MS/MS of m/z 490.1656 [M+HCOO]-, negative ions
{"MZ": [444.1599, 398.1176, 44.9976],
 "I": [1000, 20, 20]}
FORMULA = C22H27N3O5S
FRAGMENTS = 444.1599 C22H26N3O5S-
SMILES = c1(S(=O)(=O)N2CCC(C(=O)Nc3ccc(NC(=O)OCC)cc3)CC2)ccc(C)cc1
INSTRUMENT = Orbitrap ID-X
COLLISION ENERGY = NCE 15
